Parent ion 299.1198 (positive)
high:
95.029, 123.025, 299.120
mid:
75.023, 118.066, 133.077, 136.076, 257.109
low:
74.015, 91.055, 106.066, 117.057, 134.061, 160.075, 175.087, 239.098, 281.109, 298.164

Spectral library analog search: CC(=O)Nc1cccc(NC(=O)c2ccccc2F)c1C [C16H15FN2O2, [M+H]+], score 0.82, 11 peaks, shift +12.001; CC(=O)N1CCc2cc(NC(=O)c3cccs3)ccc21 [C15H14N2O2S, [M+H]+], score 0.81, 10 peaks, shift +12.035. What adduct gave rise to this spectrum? [M+H]+. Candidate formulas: C18H19O2P (+0.9 ppm), C17H15FN2O2 (+2.6 ppm), C14H19ClF4 (+4.6 ppm), C20H14N2O (+6.4 ppm), C12H21F2O4P (-6.8 ppm); 36 CHNOPSFCl formulas within 10 ppm. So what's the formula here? C17H15FN2O2. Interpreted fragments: 281.109 C17H14FN2O+, 257.109 C15H14FN2O+, 239.098 C15H12FN2+, 123.025 C7H4FO+, 118.066 C8H8N+, 95.029 C6H4F+, 91.055 C7H7+, 75.023 C6H3+. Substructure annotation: amide; benzene ring; aryl fluoride. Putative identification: N-(1-acetyl-2,3-dihydro-1H-indol-5-yl)-2-fluorobenzamide. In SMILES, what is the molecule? CC(=O)N1CCc2cc(NC(=O)c3ccccc3F)ccc21. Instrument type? Bruker timsTOF Pro 2. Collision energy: stepped 20/40/60 eV. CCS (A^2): 173.2.
